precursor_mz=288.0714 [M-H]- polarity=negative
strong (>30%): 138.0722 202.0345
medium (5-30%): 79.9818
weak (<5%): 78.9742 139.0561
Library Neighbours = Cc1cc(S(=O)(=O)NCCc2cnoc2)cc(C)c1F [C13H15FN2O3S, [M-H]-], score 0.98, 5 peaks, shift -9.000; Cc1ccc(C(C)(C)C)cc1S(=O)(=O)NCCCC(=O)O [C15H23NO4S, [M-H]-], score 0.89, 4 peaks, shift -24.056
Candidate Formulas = C10H10F3N5O2 (+0.1 ppm), C12H16FNO4S (+0.9 ppm), C9H14F3NO6 (+4.7 ppm), C10H13F2N5OS (-7.6 ppm), C8H18ClFN3O3P (+9.8 ppm); 37 CHNOPSFCl formulas within 10 ppm
Formula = C12H16FNO4S
Fragments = 202.0345 C8H9FNO2S-; 79.9818 H2NO2S-; 78.9742 HNO2S-
Smiles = Cc1cc(S(=O)(=O)NC(C)CC(=O)O)cc(C)c1F
Name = (3R)-3-(4-fluoro-3,5-dimethylbenzenesulfonamido)butanoic acid
Instrument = Bruker timsTOF Pro 2
Collision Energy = 40 eV
Ccs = 162.9
